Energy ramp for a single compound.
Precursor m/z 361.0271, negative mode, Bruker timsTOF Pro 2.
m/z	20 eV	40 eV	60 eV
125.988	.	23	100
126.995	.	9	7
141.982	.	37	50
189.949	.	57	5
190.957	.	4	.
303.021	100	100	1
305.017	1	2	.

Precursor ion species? [M-H]-. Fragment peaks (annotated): 303.021 C11H12ClN2O4S-, 189.949 C6H3ClO3S-. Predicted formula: C13H15ClN2O6S. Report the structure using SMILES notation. CC1CN(S(=O)(=O)c2ccc(OCC(=O)O)c(Cl)c2)CC(=O)N1.
